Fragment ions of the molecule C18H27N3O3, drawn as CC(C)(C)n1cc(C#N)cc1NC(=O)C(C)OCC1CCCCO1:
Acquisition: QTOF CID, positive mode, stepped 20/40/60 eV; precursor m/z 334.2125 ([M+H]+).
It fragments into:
BIG PEAKS [> 30 %]: 99.0810 143.1075 278.1509
MID-SIZE PEAKS [5–30 %]: 81.0705 108.0565 119.0611 134.0721 162.0673
Collision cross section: 184.6
